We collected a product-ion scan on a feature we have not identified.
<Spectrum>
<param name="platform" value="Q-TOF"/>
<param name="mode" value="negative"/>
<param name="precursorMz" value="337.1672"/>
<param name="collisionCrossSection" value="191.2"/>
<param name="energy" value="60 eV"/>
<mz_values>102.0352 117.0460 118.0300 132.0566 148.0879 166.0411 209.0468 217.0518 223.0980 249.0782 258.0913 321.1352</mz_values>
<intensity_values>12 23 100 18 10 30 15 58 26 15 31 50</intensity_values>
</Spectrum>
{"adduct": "[M-H]-", "formula": "C19H22N4O2", "smiles": "CC(C)(C)c1cc(NC(=O)C2CCOC2)n(-c2ccc(C#N)cc2)n1", "name": "N-[3-tert-butyl-1-(4-cyanophenyl)-1H-pyrazol-5-yl]oxolane-3-carboxamide"}
